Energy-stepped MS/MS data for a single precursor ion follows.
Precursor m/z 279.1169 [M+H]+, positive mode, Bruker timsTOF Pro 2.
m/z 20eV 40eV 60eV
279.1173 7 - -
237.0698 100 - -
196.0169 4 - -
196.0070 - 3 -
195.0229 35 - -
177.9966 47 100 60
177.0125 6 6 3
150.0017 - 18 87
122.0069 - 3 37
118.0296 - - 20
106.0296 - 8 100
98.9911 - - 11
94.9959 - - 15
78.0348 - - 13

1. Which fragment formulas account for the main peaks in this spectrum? 237.0698 C11H13N2O2S+, 195.0229 C8H7N2O2S+, 177.9966 C8H4NO2S+, 150.0017 C7H4NOS+, 122.0069 C6H4NS+
2. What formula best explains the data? C14H18N2O2S
3. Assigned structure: CC(C)N(C(=O)c1csc(-c2ccoc2)n1)C(C)C
